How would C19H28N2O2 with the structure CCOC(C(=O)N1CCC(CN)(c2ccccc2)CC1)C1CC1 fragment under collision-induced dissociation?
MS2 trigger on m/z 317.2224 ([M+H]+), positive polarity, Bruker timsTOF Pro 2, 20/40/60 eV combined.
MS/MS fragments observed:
# intense (30-100%)
271.1813
# moderate (5-30%)
317.2226 217.1343 174.1284 172.1127 145.1018 132.0817 129.0708 128.0630 115.0552 105.0706 91.0548
# faint (0-5%)
240.1388 157.1020 155.0866 143.0861 142.0787 117.0709 110.0608 82.0656
CCS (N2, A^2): 177.8
